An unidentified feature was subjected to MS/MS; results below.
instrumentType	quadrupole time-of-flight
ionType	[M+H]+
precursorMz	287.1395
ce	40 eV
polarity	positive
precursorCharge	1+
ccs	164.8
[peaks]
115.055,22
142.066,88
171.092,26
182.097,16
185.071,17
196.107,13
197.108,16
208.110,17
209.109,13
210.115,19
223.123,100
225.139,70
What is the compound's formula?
C16H18N2O3
Key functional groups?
carboxylic acid, alcohol, aniline nitrogen, benzene ring, pyridine, pyrrolidine
Name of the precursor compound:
1-[3-(hydroxymethyl)quinolin-2-yl]-3-methylpyrrolidine-3-carboxylic acid
Can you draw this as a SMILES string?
CC1(C(=O)O)CCN(c2nc3ccccc3cc2CO)C1
